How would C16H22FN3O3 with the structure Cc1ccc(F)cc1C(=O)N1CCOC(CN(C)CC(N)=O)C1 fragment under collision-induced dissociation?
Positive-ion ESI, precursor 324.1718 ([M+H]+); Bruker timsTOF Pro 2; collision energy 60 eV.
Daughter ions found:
70.065 3 C4H8N+
83.030 14
109.046 100 C7H6F+
137.040 32 C8H6FO+
Ion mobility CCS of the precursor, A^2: 172.8
